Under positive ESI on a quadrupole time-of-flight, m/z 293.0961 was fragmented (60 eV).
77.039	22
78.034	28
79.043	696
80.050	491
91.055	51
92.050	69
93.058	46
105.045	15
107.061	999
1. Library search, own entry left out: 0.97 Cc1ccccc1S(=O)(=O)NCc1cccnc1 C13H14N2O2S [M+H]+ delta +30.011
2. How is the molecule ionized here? [M+H]+
3. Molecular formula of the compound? C14H16N2O3S
4. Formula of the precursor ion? C14H17N2O3S+
5. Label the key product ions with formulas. 107.061 C6H7N2+, 80.050 C5H6N+, 79.043 C5H5N+
6. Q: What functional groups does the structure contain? methoxy; sulfonamide; benzene ring; pyridine
7. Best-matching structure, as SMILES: c1(OC)ccc(S(=O)(=O)NCc2cccnc2)cc1C
